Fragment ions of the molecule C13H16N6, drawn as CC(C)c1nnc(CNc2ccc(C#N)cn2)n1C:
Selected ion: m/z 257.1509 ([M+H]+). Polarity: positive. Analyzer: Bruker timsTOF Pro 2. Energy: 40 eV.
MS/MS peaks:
major (over 30%): 84.081, 111.079 [C5H9N3+], 126.103 [C6H12N3+], 132.056 [C7H6N3+], 138.103 [C7H12N3+]
moderate (5 to 30%): 82.065, 84.056 [C3H6N3+], 94.065, 95.073, 103.030 [C6H3N2+], 105.045 [C6H5N2+], 108.081, 110.072 [C5H8N3+], 124.087 [C6H10N3+]
minor (up to 5%): 110.097, 122.072 [C6H8N3+]
Ion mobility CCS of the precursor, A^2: 166.0
